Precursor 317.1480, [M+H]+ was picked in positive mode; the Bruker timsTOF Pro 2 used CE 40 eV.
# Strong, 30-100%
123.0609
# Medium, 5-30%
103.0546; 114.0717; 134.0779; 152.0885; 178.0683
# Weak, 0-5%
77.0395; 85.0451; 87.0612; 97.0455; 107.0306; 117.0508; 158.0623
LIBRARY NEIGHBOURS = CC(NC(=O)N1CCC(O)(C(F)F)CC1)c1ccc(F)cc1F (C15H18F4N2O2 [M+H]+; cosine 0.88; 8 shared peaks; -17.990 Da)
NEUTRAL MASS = 316.1399
FORMULA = C15H19F3N2O2
GROUPS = alcohol; urea; benzene ring; piperidine; aryl fluoride
SMILES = Cc1cc(CNC(=O)N2CCC(O)(C(F)F)CC2)ccc1F
